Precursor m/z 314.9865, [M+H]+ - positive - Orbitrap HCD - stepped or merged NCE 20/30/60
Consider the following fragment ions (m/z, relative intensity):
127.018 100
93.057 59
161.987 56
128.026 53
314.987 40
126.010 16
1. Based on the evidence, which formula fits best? C13H9Cl3N2O
2. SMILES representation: c1(Cl)ccc(NC(=O)Nc2ccc(Cl)c(Cl)c2)cc1
3. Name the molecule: Triclocarban
